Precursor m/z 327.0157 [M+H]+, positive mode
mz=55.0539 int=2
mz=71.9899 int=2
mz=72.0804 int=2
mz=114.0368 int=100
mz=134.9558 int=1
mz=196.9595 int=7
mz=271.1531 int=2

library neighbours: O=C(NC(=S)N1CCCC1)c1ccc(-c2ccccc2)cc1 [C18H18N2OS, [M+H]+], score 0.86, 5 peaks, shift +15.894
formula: C13H15BrN2OS
precursor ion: C13H16BrN2OS+
groups: amide; benzene ring; pyrrolidine; aryl bromide
smiles: Cc1ccc(C(=O)NC(=S)N2CCCC2)cc1Br
instrument: Orbitrap ID-X
collision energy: 30% (normalized)
